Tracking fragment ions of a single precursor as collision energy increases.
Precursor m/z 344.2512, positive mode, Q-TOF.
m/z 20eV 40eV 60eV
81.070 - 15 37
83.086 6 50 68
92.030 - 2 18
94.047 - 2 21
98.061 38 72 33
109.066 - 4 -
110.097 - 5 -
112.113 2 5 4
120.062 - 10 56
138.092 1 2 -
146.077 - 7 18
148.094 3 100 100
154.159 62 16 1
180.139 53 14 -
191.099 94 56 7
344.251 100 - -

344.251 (C18H32F2N3O+) is most intense at low collision energy but is overtaken by 148.094 (C7H12F2N+) at high collision energy.
Adduct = [M+H]+
Fragments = 191.099 C8H13F2N2O+, 180.139 C11H18NO+, 154.159 C10H20N+, 148.094 C7H12F2N+, 146.077 C7H10F2N+, 120.062 C5H8F2N+, 98.061 C5H8NO+, 94.047 C3H6F2N+
Formula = C18H31F2N3O
Smiles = O=C(NC1CCN(CC(F)F)CC1)N(CC1CC1)C1CCCCC1
